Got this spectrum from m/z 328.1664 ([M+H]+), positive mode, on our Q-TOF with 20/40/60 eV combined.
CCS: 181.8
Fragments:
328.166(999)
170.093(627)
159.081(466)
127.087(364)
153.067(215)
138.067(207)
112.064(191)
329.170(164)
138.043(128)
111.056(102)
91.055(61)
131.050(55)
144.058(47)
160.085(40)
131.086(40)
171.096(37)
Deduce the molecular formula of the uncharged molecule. C18H21N3O3
Structural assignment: COc1c(C(=O)NC(C)c2oc3ccccc3c2C)c(C)nn1C
Title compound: 5-methoxy-1,3-dimethyl-N-[(1S)-1-(3-methyl-1-benzofuran-2-yl)ethyl]-1H-pyrazole-4-carboxamide
